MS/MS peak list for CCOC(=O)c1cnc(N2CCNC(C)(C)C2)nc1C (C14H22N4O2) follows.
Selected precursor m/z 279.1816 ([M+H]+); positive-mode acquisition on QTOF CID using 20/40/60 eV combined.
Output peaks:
279.1818 89
262.1558 60
251.1509 3
236.1403 8
234.1245 55
216.1139 12
208.1089 98
188.1191 4
180.0775 100
178.0621 9
166.0617 2
162.0670 35
154.0619 4
136.0517 3
135.0559 2
134.0721 18
132.0563 3
123.0925 3
107.0609 4
94.0296 4
